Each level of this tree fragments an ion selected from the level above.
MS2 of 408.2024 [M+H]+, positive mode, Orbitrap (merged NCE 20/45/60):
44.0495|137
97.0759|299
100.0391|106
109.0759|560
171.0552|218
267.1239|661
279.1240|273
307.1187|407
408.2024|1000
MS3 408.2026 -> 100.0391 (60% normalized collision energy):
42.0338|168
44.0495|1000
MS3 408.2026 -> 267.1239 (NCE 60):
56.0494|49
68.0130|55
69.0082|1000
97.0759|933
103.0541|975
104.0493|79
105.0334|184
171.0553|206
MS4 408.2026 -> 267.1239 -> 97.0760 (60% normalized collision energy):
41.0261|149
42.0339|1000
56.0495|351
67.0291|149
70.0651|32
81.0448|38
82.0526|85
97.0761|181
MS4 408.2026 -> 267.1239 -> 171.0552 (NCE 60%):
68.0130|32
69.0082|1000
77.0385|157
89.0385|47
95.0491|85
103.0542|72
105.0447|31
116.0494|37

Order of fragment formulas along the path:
C22H26N5O3+ -(C18H20N4O)-> C4H6NO2+
C22H26N5O3+ -(C7H11NO2)-> C15H15N4O+ -(C10H6N2O)-> C5H9N2+
C22H26N5O3+ -(C7H11NO2)-> C15H15N4O+ -(C5H8N2)-> C10H7N2O+
{"formula": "C22H25N5O3", "smiles": "Cc1cc(C)n(-c2nc(-c3ccccc3)cc(=O)n2CC(=O)NCC2CCCO2)n1"}
